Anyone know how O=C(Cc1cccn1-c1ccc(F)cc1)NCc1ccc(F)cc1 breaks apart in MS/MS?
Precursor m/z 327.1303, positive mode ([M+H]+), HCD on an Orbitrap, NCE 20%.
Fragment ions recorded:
109.044(100), 121.065(4)
126.071(10), 174.071(36)
202.066(3), 214.066(5)
231.093(7), 268.093(4)
282.109(73), 310.104(4)
327.130(27)
